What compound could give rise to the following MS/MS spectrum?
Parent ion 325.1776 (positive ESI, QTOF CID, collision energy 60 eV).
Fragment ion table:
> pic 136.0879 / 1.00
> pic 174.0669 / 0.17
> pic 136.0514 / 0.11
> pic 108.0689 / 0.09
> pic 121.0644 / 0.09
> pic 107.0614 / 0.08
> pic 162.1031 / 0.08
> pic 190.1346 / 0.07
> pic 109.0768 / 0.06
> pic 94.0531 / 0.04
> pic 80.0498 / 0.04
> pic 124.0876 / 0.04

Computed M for [M+H]+: 325.1776 - 1.0073 = 324.1703
Of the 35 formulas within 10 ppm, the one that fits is C17H20N6O (+1.4 ppm, RDBE 11).
Fragment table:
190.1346 C11H16N3+, loss of C6H5N3O
174.0669 C9H8N3O+, loss of C8H13N3
162.1031 C9H12N3+, loss of C8H9N3O
136.0879 C7H10N3+, loss of C10H11N3O
136.0514 C6H6N3O+, loss of C11H15N3
109.0768 C6H9N2+, loss of C11H12N4O
108.0689 C6H8N2+, loss of C11H13N4O
107.0614 C6H7N2+, loss of C11H14N4O
94.0531 C5H6N2+, loss of C12H15N4O
Here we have 3-[1-(6-ethylpyrimidin-4-yl)piperidin-4-yl]-1H,2H,3H-imidazo[4,5-b]pyridin-2-one, C17H20N6O, whose SMILES is C1CC(n2c(=O)[nH]c3cccnc32)CCN1c1cc(CC)ncn1.
